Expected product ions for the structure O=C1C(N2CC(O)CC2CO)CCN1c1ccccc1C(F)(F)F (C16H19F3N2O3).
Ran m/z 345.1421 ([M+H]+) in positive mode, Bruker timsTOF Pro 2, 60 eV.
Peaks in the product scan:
large, > 30 % at m/z 127.036 [C7H5F2+], 154.047 [C8H6F2N+], 208.058.
medium, 5–30 % at m/z 80.050 [C5H6N+], 82.065 [C5H8N+], 133.045, 134.041, 145.027 [C7H4F3+], 160.056, 172.038 [C8H5F3N+], 174.053 [C8H7F3N+], 180.063, 188.051.
small, ≤ 5 % at m/z 108.081 [C7H10N+], 130.065 [C9H8N+], 140.050, 144.102 [C7H14NO2+], 150.035 [C8H5FNO+], 172.056, 234.079.
Ion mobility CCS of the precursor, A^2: 171.4
